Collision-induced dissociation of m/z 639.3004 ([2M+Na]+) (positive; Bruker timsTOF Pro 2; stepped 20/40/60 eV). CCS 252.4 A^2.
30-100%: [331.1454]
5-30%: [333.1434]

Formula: C16H24N2O2S
Precursor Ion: C32H48N4NaO4S2+
